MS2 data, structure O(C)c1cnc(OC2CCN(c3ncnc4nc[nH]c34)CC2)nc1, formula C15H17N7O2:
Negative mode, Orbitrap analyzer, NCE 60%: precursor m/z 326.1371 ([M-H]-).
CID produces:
strong (>30%): 110.0123 [C4H2N2O2-] 146.0475 [C6H4N5-]
medium (5-30%): 125.0358 [C5H5N2O2-] 200.0945 [C10H10N5-]
